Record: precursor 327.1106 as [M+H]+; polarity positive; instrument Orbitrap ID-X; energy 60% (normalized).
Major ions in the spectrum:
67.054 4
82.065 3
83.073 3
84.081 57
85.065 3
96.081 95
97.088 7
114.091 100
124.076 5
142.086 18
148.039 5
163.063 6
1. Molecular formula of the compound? C15H19ClN2O4
2. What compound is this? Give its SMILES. COc1ccc(NC(=O)CN2CCCC2(C)C(=O)O)cc1Cl
